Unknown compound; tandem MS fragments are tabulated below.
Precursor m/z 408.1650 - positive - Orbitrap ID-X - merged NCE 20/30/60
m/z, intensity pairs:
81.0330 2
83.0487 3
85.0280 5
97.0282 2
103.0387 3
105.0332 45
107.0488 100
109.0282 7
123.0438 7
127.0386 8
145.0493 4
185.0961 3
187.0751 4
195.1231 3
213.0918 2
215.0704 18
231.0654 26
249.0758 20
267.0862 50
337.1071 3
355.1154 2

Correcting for [M+NH4]+, the parent compound comes out at 408.1650 - 18.0338 = 390.1312 Da.
At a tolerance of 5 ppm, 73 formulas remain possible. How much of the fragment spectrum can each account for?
C14H15FN10O3 -0.2 ppm, 89%
C20H22O8 -0.8 ppm, 98%
C14H23FN6O2S2 +1.0 ppm, 92%
C13H22N6O6S -2.5 ppm, 90%
Result: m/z 127.0386 explained (C6H7O3+, C20H22O8); not explained (C14H23FN6O2S2).
C20H22O8 (-0.8 ppm, RDBE 10) gives the best fit to the product ions.
The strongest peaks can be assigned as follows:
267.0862 C13H15O6+, loss of C7H11NO2
249.0758 C13H13O5+, loss of C7H13NO3
231.0654 C13H11O4+, loss of C7H15NO4
107.0488 C7H7O+, loss of C13H19NO7
105.0332 C7H5O+, loss of C13H21NO7; benzoyl
Pathway, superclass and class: Shikimates and Phenylpropanoids; Phenolic acids (C6-C1); Simple phenolic acids
On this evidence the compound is Populin (C20H22O8), SMILES O=C(OCC1OC(Oc2ccccc2CO)C(O)C(O)C1O)c1ccccc1.
